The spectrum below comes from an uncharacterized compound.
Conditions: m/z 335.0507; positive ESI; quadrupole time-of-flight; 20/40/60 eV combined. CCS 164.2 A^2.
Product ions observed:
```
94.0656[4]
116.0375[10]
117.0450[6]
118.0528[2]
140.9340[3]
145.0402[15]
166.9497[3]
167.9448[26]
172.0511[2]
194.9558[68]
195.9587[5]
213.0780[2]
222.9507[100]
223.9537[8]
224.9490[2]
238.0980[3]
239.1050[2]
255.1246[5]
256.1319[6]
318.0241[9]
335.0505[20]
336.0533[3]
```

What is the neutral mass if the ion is [M+H]+? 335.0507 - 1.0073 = 334.0434 Da.
Allowing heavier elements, C14H15BrN4O fits at +1.5 ppm (RDBE 9).
Formulas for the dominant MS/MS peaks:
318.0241 C14H13BrN3O+, loss of ammonia (H3N)
256.1319 C14H16N4O+, loss of a bromine radical (Br)
255.1246 C14H15N4O+, loss of hydrogen bromide (BrH)
222.9507 C8H4BrN2O+, loss of C6H12N2
194.9558 C7H4BrN2+, loss of C7H12N2O
145.0402 C8H5N2O+, loss of C6H11BrN2
117.0450 C7H5N2+, loss of C7H11BrN2O
116.0375 C7H4N2+, loss of C7H12BrN2O
94.0656 C6H8N+, loss of C8H8BrN3O
The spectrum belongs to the C14H15BrN4O compound NC12CCC1CN(C(=O)c1cccn3ncc(Br)c13)C2.
Caveat: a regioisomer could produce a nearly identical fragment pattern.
